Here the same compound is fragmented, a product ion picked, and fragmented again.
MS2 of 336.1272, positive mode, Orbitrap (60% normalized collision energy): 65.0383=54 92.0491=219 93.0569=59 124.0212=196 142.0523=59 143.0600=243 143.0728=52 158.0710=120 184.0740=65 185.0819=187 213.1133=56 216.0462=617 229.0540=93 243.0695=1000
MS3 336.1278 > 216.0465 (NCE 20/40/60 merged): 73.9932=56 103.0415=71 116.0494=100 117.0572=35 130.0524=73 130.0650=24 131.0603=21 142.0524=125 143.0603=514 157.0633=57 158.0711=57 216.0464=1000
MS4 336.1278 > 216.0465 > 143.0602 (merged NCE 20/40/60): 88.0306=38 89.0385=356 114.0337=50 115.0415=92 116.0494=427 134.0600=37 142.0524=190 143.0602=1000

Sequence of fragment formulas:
C18H18N5S+ -(C8H10N)-> C10H8N4S+
Note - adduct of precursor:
[M+H]+
Formula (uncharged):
C18H17N5S
SMILES:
CCn1c(SCc2cccnc2)nnc1-c1c[nH]c2ccccc12
